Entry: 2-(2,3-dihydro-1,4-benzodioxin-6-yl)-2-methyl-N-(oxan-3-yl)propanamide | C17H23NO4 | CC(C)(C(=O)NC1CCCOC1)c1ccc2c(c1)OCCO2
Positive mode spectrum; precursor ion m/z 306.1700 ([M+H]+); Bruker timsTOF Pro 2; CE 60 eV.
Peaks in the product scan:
strong (>30%): 177.0916 [C11H13O2+] 149.0606 [C9H9O2+]
medium (5-30%): 162.0682 [C10H10O2+] 137.0605 [C8H9O2+] 136.0527 [C8H8O2+] 123.0451 [C7H7O2+] 121.0657 [C8H9O+] 105.0710 [C8H9+] 103.0553 [C8H7+] 77.0401 [C6H5+]
weak (<5%): 133.0655 [C9H9O+] 106.0426 [C7H6O+] 105.0343 [C7H5O+] 93.0708 [C7H9+] 91.0551 [C7H7+] 79.0553 [C6H7+]
Collision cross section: 173.2
